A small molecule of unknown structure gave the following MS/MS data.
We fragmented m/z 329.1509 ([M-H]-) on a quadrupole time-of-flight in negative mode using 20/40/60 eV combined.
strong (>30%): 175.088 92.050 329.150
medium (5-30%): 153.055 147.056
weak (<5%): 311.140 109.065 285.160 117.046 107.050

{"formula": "C18H22N2O4", "smiles": "O=C(CC1(C(=O)O)CCCC1)Nc1ccc(C(=O)NC2CC2)cc1"}
